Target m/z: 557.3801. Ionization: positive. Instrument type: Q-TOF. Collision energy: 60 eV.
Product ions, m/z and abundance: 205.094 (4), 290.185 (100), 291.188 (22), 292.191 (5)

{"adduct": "[2M+Na]+", "formula": "C14H25N3O2"}
